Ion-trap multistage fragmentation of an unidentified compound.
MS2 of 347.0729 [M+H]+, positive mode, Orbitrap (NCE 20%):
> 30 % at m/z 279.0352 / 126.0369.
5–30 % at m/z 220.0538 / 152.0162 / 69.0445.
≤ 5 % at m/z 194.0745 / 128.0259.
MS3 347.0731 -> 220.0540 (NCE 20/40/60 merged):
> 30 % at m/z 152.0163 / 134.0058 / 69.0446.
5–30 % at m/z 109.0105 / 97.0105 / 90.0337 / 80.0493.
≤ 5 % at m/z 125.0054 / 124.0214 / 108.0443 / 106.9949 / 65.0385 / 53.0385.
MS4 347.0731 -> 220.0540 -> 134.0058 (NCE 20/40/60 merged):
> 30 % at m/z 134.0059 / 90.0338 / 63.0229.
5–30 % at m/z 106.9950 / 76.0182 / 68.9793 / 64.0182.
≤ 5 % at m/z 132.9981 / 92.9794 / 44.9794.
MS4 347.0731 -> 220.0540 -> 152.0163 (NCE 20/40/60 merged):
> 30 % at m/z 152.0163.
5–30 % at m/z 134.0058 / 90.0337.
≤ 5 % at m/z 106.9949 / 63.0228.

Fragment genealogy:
C16H16ClN4OS+ -(C6H6ClN)-> C10H10N3OS+ -(C3H6N2O)-> C7H4NS+
C16H16ClN4OS+ -(C6H6ClN)-> C10H10N3OS+ -(C3H4N2)-> C7H6NOS+
1. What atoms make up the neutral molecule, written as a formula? C16H15ClN4OS
2. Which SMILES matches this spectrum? c1(NC(=O)NCC(c2ccsc2)n2cccn2)ccccc1Cl
